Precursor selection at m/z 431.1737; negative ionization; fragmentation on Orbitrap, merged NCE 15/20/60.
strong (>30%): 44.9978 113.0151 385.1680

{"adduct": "[M+HCOO]-", "candidate_formulas": "C20H23FN4O3 (+0.2 ppm), C17H27ClF4N2O (+1.8 ppm), C16H32Cl2N2O4 (+4.1 ppm); 46 CHNOPSFCl formulas within 5 ppm", "formula": "C20H23FN4O3", "groups": "methoxy, urea, benzene ring, pyrrolidine, pyrimidine, aryl fluoride", "smiles": "COc1cccc(NC(=O)N2CC3CCCC3(COc3ncc(F)cn3)C2)c1"}
